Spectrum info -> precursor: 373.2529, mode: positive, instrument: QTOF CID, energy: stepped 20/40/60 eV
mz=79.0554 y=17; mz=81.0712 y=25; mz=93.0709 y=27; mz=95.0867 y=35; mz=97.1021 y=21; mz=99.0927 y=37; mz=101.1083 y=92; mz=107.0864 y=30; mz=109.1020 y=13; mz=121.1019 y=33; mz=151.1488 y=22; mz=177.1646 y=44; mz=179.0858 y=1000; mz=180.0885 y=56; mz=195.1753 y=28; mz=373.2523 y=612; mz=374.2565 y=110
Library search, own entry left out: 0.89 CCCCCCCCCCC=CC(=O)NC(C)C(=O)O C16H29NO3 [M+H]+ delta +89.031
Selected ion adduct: [M+H]+
Anyone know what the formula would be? C19H36N2O3S
Deduced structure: C(C)C(C)(C)C1CCC(CC(=O)N2CCCN(S(C)(=O)=O)CC2)CC1
